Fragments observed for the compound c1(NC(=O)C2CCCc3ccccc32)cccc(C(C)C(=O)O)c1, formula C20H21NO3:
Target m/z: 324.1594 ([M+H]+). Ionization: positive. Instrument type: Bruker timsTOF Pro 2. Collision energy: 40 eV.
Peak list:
BIG PEAKS (>30%): 120.081 [C8H10N+], 131.086 [C10H11+]. MID-SIZE PEAKS (5-30%): 91.054 [C7H7+], 122.097 [C8H12N+], 129.070 [C10H9+], 148.076 [C9H10NO+], 157.065 [C11H9O+], 250.123 [C17H16NO+], 278.154 [C19H20NO+]. SMALL PEAKS (<5%): 94.065 [C6H8N+], 103.054 [C8H7+], 105.070 [C8H9+], 193.099, 233.131, 235.149, 250.159 [C18H20N+].
